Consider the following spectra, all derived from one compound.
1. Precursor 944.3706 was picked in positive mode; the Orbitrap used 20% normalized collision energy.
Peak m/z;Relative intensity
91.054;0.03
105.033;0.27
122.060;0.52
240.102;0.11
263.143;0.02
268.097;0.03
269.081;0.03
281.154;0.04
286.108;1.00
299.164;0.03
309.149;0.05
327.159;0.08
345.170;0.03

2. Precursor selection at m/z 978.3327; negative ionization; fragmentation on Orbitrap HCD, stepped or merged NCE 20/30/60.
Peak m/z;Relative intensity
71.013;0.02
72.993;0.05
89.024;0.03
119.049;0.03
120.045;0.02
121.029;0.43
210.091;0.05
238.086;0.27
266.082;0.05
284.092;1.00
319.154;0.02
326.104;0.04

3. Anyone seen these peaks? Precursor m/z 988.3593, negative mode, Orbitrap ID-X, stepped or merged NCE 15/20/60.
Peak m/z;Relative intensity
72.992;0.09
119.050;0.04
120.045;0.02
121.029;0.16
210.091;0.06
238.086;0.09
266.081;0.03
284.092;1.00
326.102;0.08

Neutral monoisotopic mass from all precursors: 943.3633 from 944.3706 as [M+H]+, 943.3633 from 978.3327 as [M+Cl]-, 943.3611 from 988.3593 as [M+HCOO]-.
FORMULA	C50H57NO17
FRAGMENTS	from the [M+H]+ precursor, 286.108 C16H16NO4+, 240.102 C15H14NO2+, 122.060 C7H8NO+, 105.033 C7H5O+, 91.054 C7H7+
CLASS	Prenol lipids
SMILES	CC(=O)OC12COC1CC(OC1OCC(O)C(O)C1O)C1(C)C(=O)C(O)C3=C(C)C(OC(=O)C(O)C(NC(=O)c4ccccc4)c4ccccc4)CC(O)(C(OC(=O)c4ccccc4)C21)C3(C)C
NAME	10-Deacetyl-7-xylosyl Paclitaxel
MAIN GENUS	Taxus
